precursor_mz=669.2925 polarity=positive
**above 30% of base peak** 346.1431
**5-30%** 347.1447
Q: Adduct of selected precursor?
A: [2M+Na]+
Q: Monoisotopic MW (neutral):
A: 323.1521
Q: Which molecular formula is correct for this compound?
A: C20H21NO3
Q: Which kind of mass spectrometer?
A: Bruker timsTOF Pro 2
Q: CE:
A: 20 eV
Q: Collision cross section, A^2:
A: 260.3
